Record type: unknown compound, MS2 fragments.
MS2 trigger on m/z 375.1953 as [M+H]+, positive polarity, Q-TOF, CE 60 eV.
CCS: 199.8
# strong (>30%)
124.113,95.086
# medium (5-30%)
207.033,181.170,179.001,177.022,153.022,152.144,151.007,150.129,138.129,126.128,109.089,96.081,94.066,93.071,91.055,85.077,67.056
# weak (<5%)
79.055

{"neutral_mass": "374.1873", "precursor_ion": "C20H28ClN4O+", "fragments": "179.001 C8H4ClN2O+; 152.144 C10H18N+; 126.128 C8H16N+; 124.113 C8H14N+; 95.086 C7H11+", "formula": "C20H27ClN4O", "rdbe": "9", "groups": "amide; tertiary amine; nitrile; benzene ring; piperazine; aryl chloride", "smiles": "CN1CCN(CCC(=O)Nc2ccc(C#N)c(Cl)c2)C2(CCCCC2)C1"}
